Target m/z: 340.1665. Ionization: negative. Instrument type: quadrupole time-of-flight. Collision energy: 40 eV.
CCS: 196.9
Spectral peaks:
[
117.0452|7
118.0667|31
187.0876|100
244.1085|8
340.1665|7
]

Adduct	[M-H]-
Formula	C19H23N3O3
Fragments	244.1085 C13H14N3O2-, 187.0876 C11H11N2O-, 118.0667 C8H8N-, 117.0452 C7H5N2-
Smiles	c1(-c2ccc(NC(=O)CN3CCCCCC3=O)cc2)nc(C)c(C)o1
Name	N-[4-(4,5-dimethyl-1,3-oxazol-2-yl)phenyl]-2-(2-oxoazepan-1-yl)acetamide
